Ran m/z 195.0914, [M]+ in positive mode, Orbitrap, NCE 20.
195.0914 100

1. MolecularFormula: C13H11N2+
2. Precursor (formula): C13H11N2+
